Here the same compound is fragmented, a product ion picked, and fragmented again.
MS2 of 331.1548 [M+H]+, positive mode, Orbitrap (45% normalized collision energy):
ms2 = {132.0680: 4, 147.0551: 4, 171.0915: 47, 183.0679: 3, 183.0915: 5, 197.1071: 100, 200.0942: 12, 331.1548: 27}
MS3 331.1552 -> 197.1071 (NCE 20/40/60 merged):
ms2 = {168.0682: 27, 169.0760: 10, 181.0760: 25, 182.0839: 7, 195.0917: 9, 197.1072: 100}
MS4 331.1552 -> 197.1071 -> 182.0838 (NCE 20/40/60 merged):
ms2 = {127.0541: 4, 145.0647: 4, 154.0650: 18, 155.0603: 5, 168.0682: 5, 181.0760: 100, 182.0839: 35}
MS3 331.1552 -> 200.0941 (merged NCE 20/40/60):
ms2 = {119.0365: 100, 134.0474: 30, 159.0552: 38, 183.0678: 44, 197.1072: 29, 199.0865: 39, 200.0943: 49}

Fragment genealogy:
C20H19N4O+ -(C7H6N2O)-> C13H13N2+ -(CH3)-> C12H10N2+
C20H19N4O+ -(C8H7N2)-> C12H12N2O+
{"formula": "C20H18N4O", "smiles": "c12cccnc1nc(C1CCN(c3nccc4occc34)CC1)cc2"}
